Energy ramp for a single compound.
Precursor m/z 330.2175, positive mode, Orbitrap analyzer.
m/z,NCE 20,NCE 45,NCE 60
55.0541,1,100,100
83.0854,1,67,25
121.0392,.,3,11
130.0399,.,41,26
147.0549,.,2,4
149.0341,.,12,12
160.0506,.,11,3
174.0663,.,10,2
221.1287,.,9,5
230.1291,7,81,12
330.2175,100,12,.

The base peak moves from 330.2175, C19H28N3O2+, at the lowest energy to 55.0541, C4H7+, at the highest.
Anyone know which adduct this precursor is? [M+H]+. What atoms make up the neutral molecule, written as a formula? C19H27N3O2. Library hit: 2,6-Bis((R)-4-isobutyl-4,5-dihydrooxazol-2-yl)pyridine. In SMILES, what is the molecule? CC(C)CC1COC(c2cccc(C3=NC(CC(C)C)CO3)n2)=N1.
